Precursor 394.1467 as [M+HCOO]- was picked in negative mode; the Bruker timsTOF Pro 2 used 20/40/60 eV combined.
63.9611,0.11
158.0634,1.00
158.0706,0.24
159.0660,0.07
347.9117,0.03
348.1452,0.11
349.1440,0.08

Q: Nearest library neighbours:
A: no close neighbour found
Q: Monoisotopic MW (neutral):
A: 349.1494
Q: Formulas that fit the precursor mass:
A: C13H22F2N5O2P (+1.7 ppm), C14H27N3O3S2 (-2.5 ppm), C16H25ClFNO4 (+8.3 ppm); 57 CHNOPSFCl formulas within 10 ppm
Q: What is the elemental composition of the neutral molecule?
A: C14H27N3O3S2
Q: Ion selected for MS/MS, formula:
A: C15H28N3O5S2-
Q: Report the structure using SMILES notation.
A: CC1CCCN(S(=O)(=O)N2CSCC2C(=O)NC(C)(C)C)C1
